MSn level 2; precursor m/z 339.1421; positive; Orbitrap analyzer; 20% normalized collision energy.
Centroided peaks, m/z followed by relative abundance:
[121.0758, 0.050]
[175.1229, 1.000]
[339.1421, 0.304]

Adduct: [M+H]+
Fragments: 175.1229 C11H15N2+; 121.0758 C7H9N2+
Formula: C16H17F3N4O
Rdbe: 9
Groups: tertiary amine; pyridine; piperidine; pyrimidine; trifluoromethyl
Smiles: C(c1ccccn1)N1CCC(Oc2nccc(C(F)(F)F)n2)CC1
